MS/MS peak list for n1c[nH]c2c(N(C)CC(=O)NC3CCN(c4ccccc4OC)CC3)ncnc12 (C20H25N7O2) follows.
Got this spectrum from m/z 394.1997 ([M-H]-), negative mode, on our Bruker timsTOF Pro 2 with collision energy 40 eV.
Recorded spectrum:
abundant (>30%): 160.063 / 173.035 / 188.058 / 231.100 / 394.201
less abundant (5-30%): 132.044 / 146.047 / 148.063 / 162.078 / 205.084 / 271.132 / 286.142
CCS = 191.6
